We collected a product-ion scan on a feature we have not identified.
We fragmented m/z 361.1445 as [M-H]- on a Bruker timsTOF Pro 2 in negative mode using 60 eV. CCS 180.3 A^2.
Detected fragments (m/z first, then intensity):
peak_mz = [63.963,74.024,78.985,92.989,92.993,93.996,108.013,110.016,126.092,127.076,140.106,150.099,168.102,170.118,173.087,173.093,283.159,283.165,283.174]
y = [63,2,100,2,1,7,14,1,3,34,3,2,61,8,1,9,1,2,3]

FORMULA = C15H26N2O6S
SMILES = C(C1CN(C(=O)C2CCCCC2)CCO1)N(CC(=O)O)S(C)(=O)=O
